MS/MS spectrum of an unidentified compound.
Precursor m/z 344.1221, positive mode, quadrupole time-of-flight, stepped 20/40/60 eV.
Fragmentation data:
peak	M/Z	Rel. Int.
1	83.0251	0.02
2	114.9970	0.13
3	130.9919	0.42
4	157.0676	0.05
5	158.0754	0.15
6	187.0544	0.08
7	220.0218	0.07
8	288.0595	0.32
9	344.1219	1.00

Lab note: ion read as [M+H]+, so M = 344.1221 - 1.0073 = 343.1148 Da.
Mass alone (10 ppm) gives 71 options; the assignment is C13H21N5O2S2, error +3.4 ppm, RDBE 6.
The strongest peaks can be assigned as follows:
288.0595 C9H14N5O2S2+, loss of butene (C4H8)
220.0218 C6H10N3O2S2+, loss of C7H12N2
187.0544 C7H11N2O2S+, loss of C6H11N3S
158.0754 C6H12N3S+, loss of C7H10N2O2S
130.9919 C3H3N2O2S+, loss of C10H19N3S
114.9970 C3H3N2OS+, loss of C10H19N3OS
Substructures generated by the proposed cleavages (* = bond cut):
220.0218 *S(=O)(=O)Nc1nnc(CC(C)C)s1
187.0544 *S(=O)(=O)c1cnn(C(C)(C)C)c1
158.0754 *Nc1nnc(CC(C)C)s1
130.9919 *n1cc(S(*)(=O)=O)cn1
This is 1-tert-butyl-N-[5-(2-methylpropyl)-1,3,4-thiadiazol-2-yl]-1H-pyrazole-4-sulfonamide (C13H21N5O2S2): CC(C)Cc1nnc(NS(=O)(=O)c2cnn(C(C)(C)C)c2)s1
